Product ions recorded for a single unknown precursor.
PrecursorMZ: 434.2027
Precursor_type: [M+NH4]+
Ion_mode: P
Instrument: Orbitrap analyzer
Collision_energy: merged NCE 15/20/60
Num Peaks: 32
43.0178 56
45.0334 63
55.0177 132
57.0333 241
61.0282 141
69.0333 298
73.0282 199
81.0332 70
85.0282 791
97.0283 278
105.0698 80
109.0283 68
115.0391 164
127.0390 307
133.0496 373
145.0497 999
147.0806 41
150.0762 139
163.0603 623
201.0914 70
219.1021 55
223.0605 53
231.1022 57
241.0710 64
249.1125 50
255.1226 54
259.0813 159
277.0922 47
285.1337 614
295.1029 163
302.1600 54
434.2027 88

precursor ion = C19H32NO10+
formula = C19H28O10
class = Organic oxygen compounds > Organooxygen compounds > Carbohydrates and carbohydrate conjugates
name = 2-Phenylethyl beta-primeveroside
smiles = OC1COC(OCC2OC(OCCc3ccccc3)C(O)C(O)C2O)C(O)C1O
reported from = Rhodiola sacra, Rhodiola chrysanthemifolia, Helichrysum arenarium and others
